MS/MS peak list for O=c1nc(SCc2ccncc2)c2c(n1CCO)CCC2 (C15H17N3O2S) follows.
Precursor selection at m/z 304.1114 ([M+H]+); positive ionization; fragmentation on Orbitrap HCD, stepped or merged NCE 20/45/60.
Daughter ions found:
{"ions": [[92.0493, 162, "C6H6N+"], [93.0571, 98, "C6H7N+"], [124.0214, 60, "C6H6NS+"], [163.0865, 78, "C9H11N2O+"], [169.0430, 113, "C7H9N2OS+"], [194.1049, 85], [212.0614, 72, "C9H12N2O2S+"], [304.1114, 999, "C15H18N3O2S+"]]}
